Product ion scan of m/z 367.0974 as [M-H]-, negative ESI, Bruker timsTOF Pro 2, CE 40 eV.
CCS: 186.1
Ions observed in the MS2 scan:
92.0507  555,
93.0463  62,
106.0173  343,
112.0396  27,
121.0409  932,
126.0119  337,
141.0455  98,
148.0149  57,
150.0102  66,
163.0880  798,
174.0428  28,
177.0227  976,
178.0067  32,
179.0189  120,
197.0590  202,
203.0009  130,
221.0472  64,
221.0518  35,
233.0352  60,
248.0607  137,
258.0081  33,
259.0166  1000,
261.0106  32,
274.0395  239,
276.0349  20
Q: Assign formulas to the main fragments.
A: 259.0166 C12H6ClN3O2-; 177.0227 C9H6ClN2-; 121.0409 C6H5N2O-
Q: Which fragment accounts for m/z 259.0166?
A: C12H6ClN3O2-
Q: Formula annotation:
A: C19H17ClN4O2
Q: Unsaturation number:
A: 13
Q: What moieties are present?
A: amide; benzene ring; pyrazole; aryl chloride
Q: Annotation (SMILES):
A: CN(CC(=O)Nc1ccccc1)C(=O)c1cnn(-c2cccc(Cl)c2)c1
